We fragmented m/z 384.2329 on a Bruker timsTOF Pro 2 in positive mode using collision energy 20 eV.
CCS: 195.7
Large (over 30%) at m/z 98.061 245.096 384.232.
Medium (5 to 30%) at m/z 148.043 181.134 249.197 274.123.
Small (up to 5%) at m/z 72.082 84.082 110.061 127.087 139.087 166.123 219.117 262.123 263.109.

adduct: [M+H]+
formula: C19H33N3O3S
smiles: O=C(NC1CC1C1CCCCC1)N1CCC(S(=O)(=O)N2CCCC2)CC1
